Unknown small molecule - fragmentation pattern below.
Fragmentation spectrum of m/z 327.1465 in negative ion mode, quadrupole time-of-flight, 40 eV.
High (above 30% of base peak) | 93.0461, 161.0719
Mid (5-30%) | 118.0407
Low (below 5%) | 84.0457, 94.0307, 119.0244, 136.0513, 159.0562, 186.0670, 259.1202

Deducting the [M-H]- adduct from the precursor gives 327.1465 + 1.0073 = 328.1538 Da.
45 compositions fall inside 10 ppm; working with C17H20N4O3 (+0.7 ppm; RDBE 10).
The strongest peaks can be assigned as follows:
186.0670 C10H8N3O-, loss of C7H11NO2
161.0719 C9H9N2O-, loss of C8H10N2O2
119.0244 C6H3N2O-, loss of C11H16N2O2
118.0407 C6H4N3-, loss of C11H15NO3
93.0461 C5H5N2-, loss of C12H14N2O3
84.0457 C4H6NO-, loss of C13H13N3O2
Portions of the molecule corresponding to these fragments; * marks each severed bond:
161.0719 *c1ccnc(NC(=O)C2CC2)c1
93.0461 *Nc1cc(*)ccn1
84.0457 *NC(=O)C1CC1
Name: 2-cyclopropaneamido-N-(1-cyclopropyl-5-oxopyrrolidin-3-yl)pyridine-4-carboxamide; Formula: C17H20N4O3; SMILES: O=C(NC1CC(=O)N(C2CC2)C1)c1ccnc(NC(=O)C2CC2)c1
